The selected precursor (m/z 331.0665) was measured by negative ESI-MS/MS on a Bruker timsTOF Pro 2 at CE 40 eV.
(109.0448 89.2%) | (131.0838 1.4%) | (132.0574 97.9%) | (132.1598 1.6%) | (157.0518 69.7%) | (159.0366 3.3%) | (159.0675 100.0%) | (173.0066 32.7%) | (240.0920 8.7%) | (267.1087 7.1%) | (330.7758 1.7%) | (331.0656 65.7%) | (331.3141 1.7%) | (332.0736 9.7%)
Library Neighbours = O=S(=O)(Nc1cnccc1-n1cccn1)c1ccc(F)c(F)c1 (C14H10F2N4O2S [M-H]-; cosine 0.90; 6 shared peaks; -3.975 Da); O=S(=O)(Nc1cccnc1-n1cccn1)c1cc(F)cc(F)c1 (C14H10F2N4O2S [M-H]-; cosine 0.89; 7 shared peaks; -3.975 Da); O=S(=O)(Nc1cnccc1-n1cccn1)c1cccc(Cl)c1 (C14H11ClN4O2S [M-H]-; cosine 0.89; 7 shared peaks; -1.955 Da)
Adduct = [M-H]-
Neutral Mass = 332.0743
Candidate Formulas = C15H13FN4O2S (-1.7 ppm), C10H17FO11 (-5.2 ppm), C12H20ClF2O4P (-5.4 ppm), C22H14ClF (-9.1 ppm), C11H13FN4O7 (-9.2 ppm); 89 CHNOPSFCl formulas within 10 ppm
Formula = C15H13FN4O2S
Fragments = 159.0675 C8H7N4-; 157.0518 C8H5N4-
Rdbe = 11
Smiles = Cc1ccc(S(=O)(=O)Nc2cccnc2-n2cccn2)cc1F
